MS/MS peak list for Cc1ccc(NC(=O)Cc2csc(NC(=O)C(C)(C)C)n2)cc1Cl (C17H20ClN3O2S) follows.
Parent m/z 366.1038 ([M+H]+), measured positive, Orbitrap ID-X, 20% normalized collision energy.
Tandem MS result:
# over 30%
197.074; 366.103
# 5 to 30%
225.069
# up to 5%
57.070; 348.093
